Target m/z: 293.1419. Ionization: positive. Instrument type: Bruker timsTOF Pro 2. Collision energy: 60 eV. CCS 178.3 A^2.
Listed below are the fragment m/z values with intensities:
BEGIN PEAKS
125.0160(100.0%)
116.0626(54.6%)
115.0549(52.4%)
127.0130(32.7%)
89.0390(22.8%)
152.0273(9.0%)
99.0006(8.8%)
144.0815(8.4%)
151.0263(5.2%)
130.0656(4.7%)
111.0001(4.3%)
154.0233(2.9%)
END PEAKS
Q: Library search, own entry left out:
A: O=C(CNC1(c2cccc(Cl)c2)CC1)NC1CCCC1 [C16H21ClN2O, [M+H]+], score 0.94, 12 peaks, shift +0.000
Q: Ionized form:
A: [M+H]+
Q: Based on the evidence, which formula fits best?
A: C16H21ClN2O
Q: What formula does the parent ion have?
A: C16H22ClN2O+
Q: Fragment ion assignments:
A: 152.0273 C8H7ClN+; 125.0160 C7H6Cl+; 116.0626 C9H8+; 115.0549 C9H7+; 89.0390 C7H5+
Q: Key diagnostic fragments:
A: 125.0160 = chlorobenzyl
Q: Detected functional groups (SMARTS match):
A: amide, secondary amine, benzene ring, aryl chloride
Q: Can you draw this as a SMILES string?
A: O=C(CNC1(c2cccc(Cl)c2)CC1)NCC1CCC1
Q: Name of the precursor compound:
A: 2-{[1-(3-chlorophenyl)cyclopropyl]amino}-N-(cyclobutylmethyl)acetamide
